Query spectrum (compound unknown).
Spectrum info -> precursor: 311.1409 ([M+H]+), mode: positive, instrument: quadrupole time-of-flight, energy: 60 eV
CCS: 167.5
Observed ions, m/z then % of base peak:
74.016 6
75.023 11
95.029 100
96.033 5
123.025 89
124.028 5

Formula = C15H19FN2O4
Groups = carboxylic acid; amide; tertiary amine; benzene ring; morpholine; aryl fluoride
Name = 2-({[4-(4-fluorobenzoyl)morpholin-2-yl]methyl}(methyl)amino)acetic acid
Smiles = CN(CC(=O)O)CC1CN(C(=O)c2ccc(F)cc2)CCO1
